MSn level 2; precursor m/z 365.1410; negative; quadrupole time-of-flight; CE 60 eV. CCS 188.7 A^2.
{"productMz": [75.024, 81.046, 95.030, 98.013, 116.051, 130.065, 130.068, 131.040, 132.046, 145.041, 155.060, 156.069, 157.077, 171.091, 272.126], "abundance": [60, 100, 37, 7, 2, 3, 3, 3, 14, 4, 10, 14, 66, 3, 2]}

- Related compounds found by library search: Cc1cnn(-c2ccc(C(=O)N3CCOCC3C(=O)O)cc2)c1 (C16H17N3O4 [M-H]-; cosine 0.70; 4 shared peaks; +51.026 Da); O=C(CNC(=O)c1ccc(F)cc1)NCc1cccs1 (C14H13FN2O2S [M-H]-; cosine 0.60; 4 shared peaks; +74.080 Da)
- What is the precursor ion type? [M-H]-
- Candidate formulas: C15H19F5N4O (+1.0 ppm), C20H19FN4O2 (-2.5 ppm), C10H22F4N6O2S (+5.9 ppm), C12H23F5N4OS (-8.2 ppm), C15H27FN2O3S2 (+9.7 ppm); 87 CHNOPSFCl formulas within 10 ppm
- Give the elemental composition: C20H19FN4O2
- Any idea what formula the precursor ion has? C20H18FN4O2-
- Resolved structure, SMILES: Cc1nccn1-c1ccccc1CNC(=O)CNC(=O)c1ccccc1F
- Which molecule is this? 2-[(2-fluorophenyl)formamido]-N-{[2-(2-methyl-1H-imidazol-1-yl)phenyl]methyl}acetamide
